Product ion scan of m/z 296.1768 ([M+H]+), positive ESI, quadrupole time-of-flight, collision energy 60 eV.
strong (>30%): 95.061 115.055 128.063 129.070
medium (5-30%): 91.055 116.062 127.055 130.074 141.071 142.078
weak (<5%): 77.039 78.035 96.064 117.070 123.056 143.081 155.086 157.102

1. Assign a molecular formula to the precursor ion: C18H22N3O+
2. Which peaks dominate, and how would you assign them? 129.070 C10H9+; 128.063 C10H8+; 95.061 C5H7N2+
3. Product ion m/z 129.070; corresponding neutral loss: C8H13N3O
4. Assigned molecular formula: C18H21N3O
5. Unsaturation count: 10
6. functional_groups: amide, benzene ring, pyrazole
7. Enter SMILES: Cc1cc(CC(=O)NCC2CC23CCc2ccccc23)n[nH]1
